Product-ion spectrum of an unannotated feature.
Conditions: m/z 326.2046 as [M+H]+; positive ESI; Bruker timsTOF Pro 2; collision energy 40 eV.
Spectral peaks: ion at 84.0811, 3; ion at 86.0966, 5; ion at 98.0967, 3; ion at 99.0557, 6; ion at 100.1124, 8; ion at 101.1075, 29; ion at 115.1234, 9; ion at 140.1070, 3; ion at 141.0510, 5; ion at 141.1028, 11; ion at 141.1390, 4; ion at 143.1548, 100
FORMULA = C17H25F2N3O
SMILES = N1(C(C)C)CCCN(C(=O)NC(c2ccccc2)C(F)F)CC1
